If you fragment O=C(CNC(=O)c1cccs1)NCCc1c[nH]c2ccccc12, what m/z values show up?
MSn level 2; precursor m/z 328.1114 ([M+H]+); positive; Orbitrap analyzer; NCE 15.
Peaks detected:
110.990 28
140.016 29
144.081 999
161.107 657
168.012 150
328.112 28
